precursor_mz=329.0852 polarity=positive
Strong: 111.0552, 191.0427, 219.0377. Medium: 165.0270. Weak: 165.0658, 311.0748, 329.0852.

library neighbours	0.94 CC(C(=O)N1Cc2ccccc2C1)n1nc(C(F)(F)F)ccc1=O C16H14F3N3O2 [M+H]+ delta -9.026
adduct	[M+H]+
neutral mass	328.0783
candidate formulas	C18H14ClFN2O (+0.2 ppm), C9H15F6N2O2P (+1.2 ppm), C13H11F3N4O3 (-1.2 ppm), C15H15ClF2N2O2 (-3.3 ppm), C10H17F5O4S (+3.5 ppm); 45 CHNOPSFCl formulas within 5 ppm
formula	C13H11F3N4O3
fragments	219.0377 C8H6F3N2O2+; 191.0427 C7H6F3N2O+; 111.0552 C5H7N2O+
smiles	CC(C(=O)Nc1ncccc1O)n1nc(C(F)(F)F)ccc1=O
instrument	Orbitrap ID-X
collision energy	30% (normalized)
